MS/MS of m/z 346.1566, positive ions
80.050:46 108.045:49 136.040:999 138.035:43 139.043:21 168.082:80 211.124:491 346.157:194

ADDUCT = [M+H]+
CANDIDATE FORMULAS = C18H20FN3O3 (+1.3 ppm), C15H25Cl2N5 (+1.8 ppm), C18H20F5N (-6.6 ppm); 59 CHNOPSFCl formulas within 10 ppm
FORMULA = C18H20FN3O3
FRAGMENTS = 211.124 C11H16FN2O+; 168.082 C9H11FNO+; 136.040 C7H6NO2+; 108.045 C6H6NO+; 80.050 C5H6N+
SMILES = COc1cc(F)ccc1N1CCN(C(=O)c2c[nH]c(=O)cc2C)CC1
INSTRUMENT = Bruker timsTOF Pro 2
COLLISION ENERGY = 20/40/60 eV combined
CCS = 186.0
